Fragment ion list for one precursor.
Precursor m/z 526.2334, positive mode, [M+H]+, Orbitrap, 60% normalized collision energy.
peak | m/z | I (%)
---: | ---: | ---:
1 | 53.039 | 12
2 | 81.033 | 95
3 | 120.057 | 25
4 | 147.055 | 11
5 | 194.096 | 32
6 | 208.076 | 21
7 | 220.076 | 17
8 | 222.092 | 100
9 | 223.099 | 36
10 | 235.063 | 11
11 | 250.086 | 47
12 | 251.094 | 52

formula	C31H31N3O5
smiles	c12ccccc1C(=O)N(Cc1ccco1)C(c1ccc(OC)c(COc3c(C)cc(NC(C)=O)cc3C)c1)N2
